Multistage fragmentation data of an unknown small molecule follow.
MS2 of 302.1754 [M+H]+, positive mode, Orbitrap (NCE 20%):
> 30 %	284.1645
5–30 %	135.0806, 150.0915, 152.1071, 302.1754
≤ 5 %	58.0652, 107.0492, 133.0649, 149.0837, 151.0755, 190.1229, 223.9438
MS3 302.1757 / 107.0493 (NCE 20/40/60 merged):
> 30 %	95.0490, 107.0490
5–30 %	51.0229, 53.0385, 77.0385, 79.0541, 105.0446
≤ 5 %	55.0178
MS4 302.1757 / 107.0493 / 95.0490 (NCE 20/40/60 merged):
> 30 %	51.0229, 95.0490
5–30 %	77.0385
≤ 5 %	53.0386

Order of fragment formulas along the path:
C18H24NO3+, minus C11H17NO2 gives C7H7O+, minus C gives C6H7O+
Q: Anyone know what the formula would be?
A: C18H23NO3
Q: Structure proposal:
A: CC(NC(C)COc1ccccc1)C(O)c1ccc(O)cc1
Q: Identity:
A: isoxsuprine
